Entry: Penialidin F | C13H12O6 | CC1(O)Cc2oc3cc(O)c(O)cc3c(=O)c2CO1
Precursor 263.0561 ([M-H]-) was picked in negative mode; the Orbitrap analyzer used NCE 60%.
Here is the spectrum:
big peaks (30-100%)	203.0343, 175.0396
mid-size peaks (5-30%)	191.0344, 190.0266, 174.0318, 161.0241, 159.0448, 147.0448, 137.0241, 134.0371, 131.0499, 103.0550
